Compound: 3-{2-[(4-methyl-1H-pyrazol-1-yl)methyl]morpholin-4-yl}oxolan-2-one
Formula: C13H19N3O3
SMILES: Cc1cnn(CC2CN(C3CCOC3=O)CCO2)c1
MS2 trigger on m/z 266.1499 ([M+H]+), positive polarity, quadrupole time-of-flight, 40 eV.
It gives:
70.0665:7 72.0453:12 83.0614:10 84.0454:9 94.0656:10 95.0611:18 99.0685:23 100.0398:41 100.0764:15 112.0766:11 114.0556:5 121.0766:37 128.0713:24 138.0922:9 139.0872:100 140.0715:8 156.0662:6 184.0978:10 220.1458:5 266.1506:12
CCS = 154.7
